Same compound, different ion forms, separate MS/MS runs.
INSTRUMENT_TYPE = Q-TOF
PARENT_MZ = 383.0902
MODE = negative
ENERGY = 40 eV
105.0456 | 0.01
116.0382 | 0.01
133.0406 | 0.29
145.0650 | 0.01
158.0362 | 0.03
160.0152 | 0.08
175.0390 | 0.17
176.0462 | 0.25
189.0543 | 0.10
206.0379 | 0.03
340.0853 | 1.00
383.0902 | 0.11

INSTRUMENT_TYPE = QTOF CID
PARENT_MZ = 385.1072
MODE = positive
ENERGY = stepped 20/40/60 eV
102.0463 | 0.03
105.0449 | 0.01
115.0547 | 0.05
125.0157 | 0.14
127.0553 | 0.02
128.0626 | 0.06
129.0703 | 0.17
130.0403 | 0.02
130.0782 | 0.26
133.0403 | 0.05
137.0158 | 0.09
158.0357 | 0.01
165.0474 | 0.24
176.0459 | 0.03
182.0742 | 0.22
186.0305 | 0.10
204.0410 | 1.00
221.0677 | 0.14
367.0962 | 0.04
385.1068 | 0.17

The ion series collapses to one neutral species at 384.0975 from 383.0902 as [M-H]-, 384.0999 from 385.1072 as [M+H]+.
formula	C19H17ClN4O3
fragments	from the [M+H]+ precursor, 204.0410 C9H6N3O3+; 182.0742 C10H13ClN+; 165.0474 C10H10Cl+; 130.0782 C10H10+; 129.0703 C10H9+
smiles	c1ccc(Cl)cc1C1(CNC(=O)c2cc(C)c3c(=O)[nH]c(O)nc3n2)CC1
